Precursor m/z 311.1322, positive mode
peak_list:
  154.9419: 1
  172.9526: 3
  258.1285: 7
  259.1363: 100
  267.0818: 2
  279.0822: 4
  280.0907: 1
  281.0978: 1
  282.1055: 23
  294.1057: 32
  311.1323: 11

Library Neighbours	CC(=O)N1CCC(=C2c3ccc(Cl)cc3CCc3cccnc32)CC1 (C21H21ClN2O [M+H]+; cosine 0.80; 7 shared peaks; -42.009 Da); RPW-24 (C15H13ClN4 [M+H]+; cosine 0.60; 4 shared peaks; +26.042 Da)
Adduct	[M+H]+
Formula	C19H19ClN2
Fragments	294.1057 C19H17ClN+; 282.1055 C18H17ClN+; 259.1363 C19H17N+
Class	Organoheterocyclic compounds / Benzocycloheptapyridines
Name	Desloratadine
Smiles	Clc1ccc2c(c1)CCc1cccnc1C2=C1CCNCC1
Instrument	Orbitrap ID-X
Collision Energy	30% (normalized)
